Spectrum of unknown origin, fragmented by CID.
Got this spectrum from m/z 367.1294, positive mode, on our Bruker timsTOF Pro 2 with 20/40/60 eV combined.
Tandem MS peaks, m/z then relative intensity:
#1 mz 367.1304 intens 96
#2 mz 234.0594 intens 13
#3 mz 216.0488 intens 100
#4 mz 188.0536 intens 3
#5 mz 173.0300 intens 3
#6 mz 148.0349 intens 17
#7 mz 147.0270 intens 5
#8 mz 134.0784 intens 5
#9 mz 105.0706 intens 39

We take [M+H]+, so the intact neutral weighs 367.1294 - 1.0073 = 366.1221 Da.
formula_candidates=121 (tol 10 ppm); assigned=C18H20F2N2O2S; error=+2.1 ppm; rdbe=9
Main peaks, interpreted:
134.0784 C6H10F2N+, loss of C12H11NO2S
105.0706 C5H10FO+, loss of C13H11FN2OS
Structure: Cc1ccc(Cc2nc(C(=O)N3CCC(O)(C(F)F)CC3)cs2)cc1 (C18H20F2N2O2S).
